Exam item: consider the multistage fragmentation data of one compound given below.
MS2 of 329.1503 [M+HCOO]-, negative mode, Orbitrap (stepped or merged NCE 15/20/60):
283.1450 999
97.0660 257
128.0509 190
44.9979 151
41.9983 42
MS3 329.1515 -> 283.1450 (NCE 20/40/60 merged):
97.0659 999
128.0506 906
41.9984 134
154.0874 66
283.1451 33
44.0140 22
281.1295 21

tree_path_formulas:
C18H21N2O4- -(CH2O2)-> C17H19N2O2-
FORMULA	C17H20N2O2
SMILES	O=C(NCC1(CO)CCCC1)c1ccnc2ccccc12
